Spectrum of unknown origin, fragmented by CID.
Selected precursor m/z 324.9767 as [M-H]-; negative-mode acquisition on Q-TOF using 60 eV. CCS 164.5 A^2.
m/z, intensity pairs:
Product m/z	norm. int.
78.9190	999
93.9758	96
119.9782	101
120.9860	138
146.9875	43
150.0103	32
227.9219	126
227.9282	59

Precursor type [M-H]-; M(neutral) = 324.9767 + 1.0073 = 325.9840 Da.
Allowing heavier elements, C11H11BrN4OS fits at +0.9 ppm (RDBE 8).
Formulas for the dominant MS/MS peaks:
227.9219 C6H3BrN3S-, loss of C5H7NO
146.9875 C6HN3S-, loss of C5H9BrNO
78.9190 Br-, loss of C11H10N4OS; bromide
Here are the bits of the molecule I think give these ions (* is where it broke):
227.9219 *Nc1ncnc2cc(Br)sc12
146.9875 *Nc1ncnc2cc(*)sc12
Result: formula C11H11BrN4OS, SMILES c1nc(NC2CC(=O)N(C)C2)c2sc(Br)cc2n1
